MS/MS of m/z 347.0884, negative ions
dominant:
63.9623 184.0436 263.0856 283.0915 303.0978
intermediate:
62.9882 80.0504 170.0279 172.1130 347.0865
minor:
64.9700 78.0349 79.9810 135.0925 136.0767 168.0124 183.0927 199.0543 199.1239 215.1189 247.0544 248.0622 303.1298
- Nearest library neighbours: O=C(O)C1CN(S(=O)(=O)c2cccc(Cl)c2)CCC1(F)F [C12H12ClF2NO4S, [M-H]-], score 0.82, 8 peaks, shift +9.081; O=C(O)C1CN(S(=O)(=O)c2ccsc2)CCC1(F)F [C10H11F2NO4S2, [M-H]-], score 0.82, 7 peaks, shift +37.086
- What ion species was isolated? [M-H]-
- Give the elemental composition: C14H18F2N2O4S
- Label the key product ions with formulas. 303.0978 C13H17F2N2O2S-, 283.0915 C13H16FN2O2S-, 263.0856 C13H15N2O2S-, 184.0436 C8H10NO2S-, 63.9623 O2S-
- Parent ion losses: CO2 (carbon dioxide) to 303.0978
- Elucidated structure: CN(C)c1cccc(S(=O)(=O)N2CCC(F)(F)C(C(=O)O)C2)c1
- Instrument: Orbitrap ID-X, MSn scans merged into one pseudo-MS2
- Which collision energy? stepped or merged NCE 15/20/40/60
